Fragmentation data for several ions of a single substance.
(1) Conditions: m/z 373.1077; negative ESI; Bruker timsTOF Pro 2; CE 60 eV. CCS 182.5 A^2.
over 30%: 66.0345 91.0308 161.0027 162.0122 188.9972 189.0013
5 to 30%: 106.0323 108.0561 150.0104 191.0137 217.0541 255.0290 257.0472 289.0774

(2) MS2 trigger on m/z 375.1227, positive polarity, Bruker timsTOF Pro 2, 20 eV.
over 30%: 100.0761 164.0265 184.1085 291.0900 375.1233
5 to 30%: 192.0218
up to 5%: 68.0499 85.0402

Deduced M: 374.1150 from 373.1077 as [M-H]-, 374.1154 from 375.1227 as [M+H]+.
{"formula": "C18H19ClN4O3", "fragments": "from the [M-H]- precursor, 289.0774 C15H14ClN2O2-, 162.0122 C9H5ClN-, 108.0561 C5H6N3-, 91.0308 C5H3N2-, 66.0345 C4H4N-", "smiles": "COC1CC(c2nnc(C)o2)N(C(=O)Cc2c[nH]c3ccc(Cl)cc23)C1"}
